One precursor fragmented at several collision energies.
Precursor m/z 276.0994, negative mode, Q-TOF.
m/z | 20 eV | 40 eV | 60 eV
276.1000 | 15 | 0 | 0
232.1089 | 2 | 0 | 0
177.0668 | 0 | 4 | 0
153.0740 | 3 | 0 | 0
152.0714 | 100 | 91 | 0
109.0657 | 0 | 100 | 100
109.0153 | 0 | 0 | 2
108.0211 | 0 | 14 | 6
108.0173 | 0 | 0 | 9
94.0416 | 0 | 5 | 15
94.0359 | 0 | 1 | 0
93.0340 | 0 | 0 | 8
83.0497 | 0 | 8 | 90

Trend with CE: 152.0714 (C8H10NO2-) dominant early, 109.0657 (C7H9O-) dominant late.
Q: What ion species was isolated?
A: [M-H]-
Q: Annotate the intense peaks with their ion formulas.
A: 152.0714 C8H10NO2-; 109.0657 C7H9O-; 108.0211 C4H2N3O-; 94.0416 C4H4N3-
Q: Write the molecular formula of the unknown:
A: C13H15N3O4
Q: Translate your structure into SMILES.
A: CC(C)c1ccoc1C(=O)Nc1ccn(CC(=O)O)n1
